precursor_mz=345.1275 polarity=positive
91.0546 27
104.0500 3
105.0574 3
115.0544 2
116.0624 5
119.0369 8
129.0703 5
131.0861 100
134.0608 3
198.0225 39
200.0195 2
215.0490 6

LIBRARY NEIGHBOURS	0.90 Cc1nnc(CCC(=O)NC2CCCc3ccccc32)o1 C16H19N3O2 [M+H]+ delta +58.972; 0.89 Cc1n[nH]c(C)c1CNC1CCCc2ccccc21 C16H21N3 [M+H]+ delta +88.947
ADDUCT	[M+H]+
CANDIDATE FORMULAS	C12H26Cl2N4OS (-0.6 ppm), C18H20N2O3S (+2.2 ppm), C15H21F5OS (-9.0 ppm); 81 CHNOPSFCl formulas within 10 ppm
FORMULA	C18H20N2O3S
SMILES	CS(=O)(=O)Nc1ccccc1C(=O)NC1CCCc2ccccc21
INSTRUMENT	Bruker timsTOF Pro 2
COLLISION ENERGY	stepped 20/40/60 eV
CCS	180.6
